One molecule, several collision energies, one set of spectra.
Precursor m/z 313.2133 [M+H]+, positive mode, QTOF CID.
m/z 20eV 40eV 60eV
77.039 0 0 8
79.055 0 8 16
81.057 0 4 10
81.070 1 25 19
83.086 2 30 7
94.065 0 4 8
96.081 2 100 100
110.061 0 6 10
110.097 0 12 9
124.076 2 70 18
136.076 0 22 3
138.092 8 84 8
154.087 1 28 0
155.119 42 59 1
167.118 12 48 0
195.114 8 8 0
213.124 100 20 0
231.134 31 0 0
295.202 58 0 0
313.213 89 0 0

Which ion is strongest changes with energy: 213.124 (C10H17N2O3+) at the low end, 96.081 (C6H10N+) at the high end.
MS2 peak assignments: 295.202 C16H27N2O3+, 231.134 C10H19N2O4+, 213.124 C10H17N2O3+, 167.118 C9H15N2O+, 155.119 C8H15N2O+, 154.087 C8H12NO2+, 138.092 C8H12NO+, 136.076 C8H10NO+
From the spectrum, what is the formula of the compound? C16H28N2O4
Structure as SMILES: N(C)C(=O)CC1(O)CCCN(C(=O)COCC2CCCC2)C1
